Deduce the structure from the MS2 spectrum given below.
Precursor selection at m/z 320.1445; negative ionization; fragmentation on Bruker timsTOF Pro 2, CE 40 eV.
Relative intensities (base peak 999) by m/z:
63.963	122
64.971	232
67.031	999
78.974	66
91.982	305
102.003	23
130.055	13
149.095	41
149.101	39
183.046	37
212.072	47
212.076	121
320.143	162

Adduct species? [M-H]-
Assigned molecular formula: C16H23N3O2S
Structure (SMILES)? Cc1cc(C)c(C)c(S(=O)(=O)NCCCn2ccnc2)c1C
Name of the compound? N-(3-Imidazol-1-yl-propyl)-2,3,5,6-tetramethyl-benzenesulfonamide
